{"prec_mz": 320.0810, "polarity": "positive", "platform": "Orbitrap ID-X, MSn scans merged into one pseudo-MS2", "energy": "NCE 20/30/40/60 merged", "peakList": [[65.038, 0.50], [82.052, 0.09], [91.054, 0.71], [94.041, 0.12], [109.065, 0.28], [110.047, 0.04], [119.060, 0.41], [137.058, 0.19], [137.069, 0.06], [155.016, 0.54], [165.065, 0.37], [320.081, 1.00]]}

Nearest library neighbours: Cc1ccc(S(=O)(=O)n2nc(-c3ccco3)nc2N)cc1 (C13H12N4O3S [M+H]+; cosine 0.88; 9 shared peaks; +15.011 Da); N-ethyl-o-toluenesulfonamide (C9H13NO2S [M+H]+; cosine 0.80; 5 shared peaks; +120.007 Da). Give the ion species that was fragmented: [M+H]+. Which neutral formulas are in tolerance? C13H13N5O3S (-0.6 ppm), C11H15FN3O5P (+1.2 ppm), C9H17F3N3O2PS (+1.9 ppm), C8H14ClN9OS (+2.1 ppm), C13H11ClFN7 (-3.5 ppm); 34 CHNOPSFCl formulas within 5 ppm. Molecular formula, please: C13H13N5O3S. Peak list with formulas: 165.065 C6H7N5O+; 155.016 C7H7O2S+; 137.069 C5H7N5+; 91.054 C7H7+. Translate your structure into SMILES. Cc1ccc(S(=O)(=O)Nc2nc3nc(C)cc(=O)n3[nH]2)cc1.
